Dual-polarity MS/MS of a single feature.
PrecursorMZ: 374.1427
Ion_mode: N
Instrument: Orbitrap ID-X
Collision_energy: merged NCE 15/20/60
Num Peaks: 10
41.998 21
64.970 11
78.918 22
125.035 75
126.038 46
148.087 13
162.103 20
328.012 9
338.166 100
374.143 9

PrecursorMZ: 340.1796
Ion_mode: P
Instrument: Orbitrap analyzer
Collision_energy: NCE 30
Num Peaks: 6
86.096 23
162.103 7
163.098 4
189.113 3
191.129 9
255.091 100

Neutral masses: 339.1733 from 374.1427 as [M+Cl]-; 339.1723 from 340.1796 as [M+H]+.
Formula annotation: C15H25N5O2S
Determine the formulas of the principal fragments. from the [M+Cl]- precursor, 338.166 C15H24N5O2S-; 162.103 C9H12N3-; 148.087 C8H10N3-; 126.038 C6H8NS-; 64.970 HO2S-
Structure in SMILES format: Cc1nc(C2CN(S(=O)(=O)N3CCCCC3)CC2C2CC2)n[nH]1
